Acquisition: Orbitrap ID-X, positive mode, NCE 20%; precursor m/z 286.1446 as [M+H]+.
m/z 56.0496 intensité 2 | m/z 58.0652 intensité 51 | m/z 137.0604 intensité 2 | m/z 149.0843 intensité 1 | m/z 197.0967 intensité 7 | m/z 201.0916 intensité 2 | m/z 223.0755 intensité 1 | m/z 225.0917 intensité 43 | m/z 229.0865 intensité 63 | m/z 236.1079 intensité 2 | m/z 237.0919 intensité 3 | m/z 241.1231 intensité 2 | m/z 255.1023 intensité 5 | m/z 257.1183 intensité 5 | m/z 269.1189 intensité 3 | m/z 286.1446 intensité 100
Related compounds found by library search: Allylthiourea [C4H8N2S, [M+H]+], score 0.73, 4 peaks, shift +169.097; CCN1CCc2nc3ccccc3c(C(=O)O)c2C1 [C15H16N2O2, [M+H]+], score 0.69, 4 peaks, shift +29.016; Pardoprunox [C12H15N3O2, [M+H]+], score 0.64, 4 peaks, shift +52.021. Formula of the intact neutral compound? C17H19NO3. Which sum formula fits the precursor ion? C17H20NO3+. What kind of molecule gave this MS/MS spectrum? Alkaloids and derivatives > Amaryllidaceae alkaloids > Galanthamine-type amaryllidaceae alkaloids. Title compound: Galanthaminone. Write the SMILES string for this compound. c1cc2c3c(c1OC)OC1CC(=O)C=CC31CCN(C)C2.
